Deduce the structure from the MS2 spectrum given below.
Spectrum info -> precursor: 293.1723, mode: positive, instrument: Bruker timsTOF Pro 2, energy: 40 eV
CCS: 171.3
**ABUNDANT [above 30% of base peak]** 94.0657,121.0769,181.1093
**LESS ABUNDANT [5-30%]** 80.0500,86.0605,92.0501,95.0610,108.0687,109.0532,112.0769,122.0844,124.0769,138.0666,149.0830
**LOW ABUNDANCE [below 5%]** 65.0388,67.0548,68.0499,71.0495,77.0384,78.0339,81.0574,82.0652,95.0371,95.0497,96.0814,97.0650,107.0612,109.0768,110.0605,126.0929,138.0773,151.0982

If [M+H]+ is correct, the neutral compound is 293.1723 - 1.0073 = 292.1650 Da.
Considering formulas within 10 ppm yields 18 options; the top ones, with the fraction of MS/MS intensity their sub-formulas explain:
C13H20N6O2 +0.9 ppm, 100%
C10H21FN6O3 -3.1 ppm, 44%
C8H21ClN10 +3.8 ppm, 61%
C12H24N2O6 +5.4 ppm, 44%
C11H19F3N6 +9.2 ppm, 83%
The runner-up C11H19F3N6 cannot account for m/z 112.0769, which C13H20N6O2 explains as C6H10NO+.
Formula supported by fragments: C13H20N6O2, +0.9 ppm, RDBE 7.
Product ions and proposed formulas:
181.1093 C8H13N4O+, loss of C5H8N2O
149.0830 C7H9N4+, loss of C6H12N2O2
138.0666 C6H8N3O+, loss of C7H13N3O
112.0769 C6H10NO+, loss of C7H11N5O
95.0610 C5H7N2+, loss of C8H14N4O2
94.0657 C6H8N+, loss of C7H13N5O2
92.0501 C6H6N+, loss of C7H15N5O2
86.0605 C4H8NO+, loss of C9H13N5O
80.0500 C5H6N+, loss of C8H15N5O2
What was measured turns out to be CCCc1noc(CN2CC(OC)C(c3c[nH]nn3)C2)n1, i.e. C13H20N6O2.
